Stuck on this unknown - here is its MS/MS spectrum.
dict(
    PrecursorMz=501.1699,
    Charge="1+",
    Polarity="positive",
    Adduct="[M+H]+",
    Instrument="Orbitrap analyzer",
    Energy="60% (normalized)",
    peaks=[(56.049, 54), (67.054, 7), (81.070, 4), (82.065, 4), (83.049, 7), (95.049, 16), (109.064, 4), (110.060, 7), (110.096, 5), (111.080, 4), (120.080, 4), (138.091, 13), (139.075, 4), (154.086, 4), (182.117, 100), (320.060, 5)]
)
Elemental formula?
C25H26ClFN4O4
Suggested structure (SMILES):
COc1cc2ncnc(Nc3ccc(F)c(Cl)c3)c2cc1OCCN1CC2(CC2)C2(C1)OCCO2
Name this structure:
Simotinib
